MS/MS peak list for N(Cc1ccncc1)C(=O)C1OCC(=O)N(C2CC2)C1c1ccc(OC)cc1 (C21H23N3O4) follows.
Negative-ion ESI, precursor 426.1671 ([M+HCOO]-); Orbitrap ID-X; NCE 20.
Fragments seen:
165.0654:100 191.0447:15 214.0857:15 44.9976:5 380.1591:2
